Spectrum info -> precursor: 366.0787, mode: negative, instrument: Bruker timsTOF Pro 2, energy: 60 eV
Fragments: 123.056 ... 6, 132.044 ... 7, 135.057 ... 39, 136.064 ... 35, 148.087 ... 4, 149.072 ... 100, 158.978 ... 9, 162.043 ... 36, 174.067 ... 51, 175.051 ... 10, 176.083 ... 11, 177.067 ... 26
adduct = [M-H]-
neutral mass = 367.0854
precursor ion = C17H18Cl2N3O2-
fragments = 177.067 C9H9N2O2-, 176.083 C9H10N3O-, 175.051 C9H7N2O2-, 174.067 C9H8N3O-, 158.978 C7H5Cl2-, 149.072 C8H9N2O-, 135.057 C7H7N2O-, 132.044 C8H6NO-
formula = C17H19Cl2N3O2
rdbe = 9
groups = amide; benzene ring; pyrimidine; aryl chloride
smiles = Cc1nc(C)c(CCC(=O)NCCc2ccc(Cl)cc2Cl)c(=O)[nH]1
name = N-[2-(2,4-dichlorophenyl)ethyl]-3-(2,4-dimethyl-6-oxo-1,6-dihydropyrimidin-5-yl)propanamide
